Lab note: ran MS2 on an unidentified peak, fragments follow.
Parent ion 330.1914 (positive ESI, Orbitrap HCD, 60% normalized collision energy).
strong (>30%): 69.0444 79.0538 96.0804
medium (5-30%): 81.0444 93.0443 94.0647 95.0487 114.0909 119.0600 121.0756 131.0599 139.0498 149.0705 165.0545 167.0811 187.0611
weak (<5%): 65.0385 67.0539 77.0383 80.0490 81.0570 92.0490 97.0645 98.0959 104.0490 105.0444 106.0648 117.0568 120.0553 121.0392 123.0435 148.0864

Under [M+H]+, neutral M equals 330.1914 - 1.0073 = 329.1841 Da.
Formula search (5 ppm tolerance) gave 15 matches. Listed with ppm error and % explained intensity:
C12H24ClN9 -0.6 ppm, 80%
C16H27NO6 +0.9 ppm, 55%
C17H23N5O2 -3.2 ppm, 98%
C15H22F3N5 +4.2 ppm, 79%
C17H28FNO2S +5.0 ppm, 57%
No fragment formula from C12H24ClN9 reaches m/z 95.0487, yet C17H23N5O2 explains it as C6H7O+.
With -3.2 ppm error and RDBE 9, C17H23N5O2 fits the fragments better than the alternatives.
Product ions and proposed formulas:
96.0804 C6H10N+, loss of C11H14N4O2
95.0487 C6H7O+, loss of C11H17N5O
94.0647 C6H8N+, loss of C11H16N4O2
79.0538 C6H7+, loss of C11H17N5O2
69.0444 C3H5N2+, loss of C14H19N3O2
Record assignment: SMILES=c1ccn(CC2CC(O)C(NC(=O)c3[nH]ncc3C3CCC3)C2)n1; formula=C17H23N5O2
